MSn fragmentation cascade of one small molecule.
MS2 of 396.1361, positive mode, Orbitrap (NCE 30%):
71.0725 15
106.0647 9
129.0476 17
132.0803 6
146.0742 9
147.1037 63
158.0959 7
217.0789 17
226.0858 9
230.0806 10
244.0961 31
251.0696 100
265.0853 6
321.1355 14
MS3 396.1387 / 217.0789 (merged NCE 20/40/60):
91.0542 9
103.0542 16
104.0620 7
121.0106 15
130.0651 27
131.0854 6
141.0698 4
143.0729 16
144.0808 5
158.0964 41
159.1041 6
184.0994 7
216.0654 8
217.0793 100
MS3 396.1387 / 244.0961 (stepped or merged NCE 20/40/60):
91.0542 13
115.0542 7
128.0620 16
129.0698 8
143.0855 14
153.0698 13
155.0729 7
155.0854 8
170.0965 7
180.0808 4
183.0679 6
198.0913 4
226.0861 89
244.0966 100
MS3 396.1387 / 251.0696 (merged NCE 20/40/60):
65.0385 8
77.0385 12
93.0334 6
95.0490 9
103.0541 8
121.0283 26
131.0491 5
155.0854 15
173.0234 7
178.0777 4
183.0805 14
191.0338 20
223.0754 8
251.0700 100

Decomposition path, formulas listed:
C21H22N3O3S+, minus C9H9NO3 gives C12H13N2S+
C21H22N3O3S+, minus C7H8N2S gives C14H14NO3+
C21H22N3O3S+, minus C5H11N3S gives C16H11O3+
- Which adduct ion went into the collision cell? [M+H]+
- Which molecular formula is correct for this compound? C21H21N3O3S
- Proposed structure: CCC(CC(c1ccccc1)c1c(O)c2ccccc2oc1=O)=NNC(N)=S
